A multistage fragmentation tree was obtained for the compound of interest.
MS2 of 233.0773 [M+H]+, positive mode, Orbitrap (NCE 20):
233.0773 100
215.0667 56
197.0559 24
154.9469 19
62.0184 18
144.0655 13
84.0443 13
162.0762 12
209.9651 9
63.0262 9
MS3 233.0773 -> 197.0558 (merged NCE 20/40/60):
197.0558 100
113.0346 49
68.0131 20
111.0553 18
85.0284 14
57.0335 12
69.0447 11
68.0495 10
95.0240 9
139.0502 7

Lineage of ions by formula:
C8H13N2O6+ -(H4O2)-> C8H9N2O4+
{"formula": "C8H12N2O6", "name": "kifunensine", "smiles": "O=C1NC2C(O)C(O)C(O)C(CO)N2C1=O", "main_genus": "Kitasatospora"}
